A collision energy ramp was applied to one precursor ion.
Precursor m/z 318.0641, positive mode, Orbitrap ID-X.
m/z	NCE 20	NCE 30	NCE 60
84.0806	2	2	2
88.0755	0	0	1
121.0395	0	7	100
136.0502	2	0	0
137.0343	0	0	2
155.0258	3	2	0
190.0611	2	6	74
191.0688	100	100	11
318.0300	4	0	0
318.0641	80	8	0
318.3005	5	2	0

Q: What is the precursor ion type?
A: [M+H]+
Q: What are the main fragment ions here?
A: 191.0688 C9H9N3O2+; 190.0611 C9H8N3O2+
Q: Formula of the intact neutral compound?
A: C15H12ClN3O3
Q: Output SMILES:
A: CC(Oc1cccc(Cl)c1)c1nc(-c2ccc(=O)[nH]c2)no1
